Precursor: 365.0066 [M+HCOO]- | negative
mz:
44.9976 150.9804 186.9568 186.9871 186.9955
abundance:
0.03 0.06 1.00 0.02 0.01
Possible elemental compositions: C9H2ClFN10O (-0.5 ppm), C10H10Cl2N4O4 (+1.5 ppm), C10H6F2N2O8 (-2.6 ppm), C6H11ClF2N6OS2 (-2.6 ppm); 50 CHNOPSFCl formulas within 5 ppm
Molecular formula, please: C10H10Cl2N4O4
Give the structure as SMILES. OCC1OC(n2cnc3c(Cl)nc(Cl)nc32)C(O)C1O
Annotated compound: 2,6-Dichloropurine riboside
Which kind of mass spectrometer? Orbitrap ID-X
CE: NCE 60
